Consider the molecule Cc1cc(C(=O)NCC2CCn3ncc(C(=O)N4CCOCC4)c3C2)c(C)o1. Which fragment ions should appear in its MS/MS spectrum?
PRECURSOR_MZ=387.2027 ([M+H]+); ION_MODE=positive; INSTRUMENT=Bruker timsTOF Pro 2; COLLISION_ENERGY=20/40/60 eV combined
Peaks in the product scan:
# Peak m/z|rel. int.
123.045|515
161.072|254
179.082|37
204.077|173
254.093|33
282.124|261
300.135|999
387.203|351
CCS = 193.0
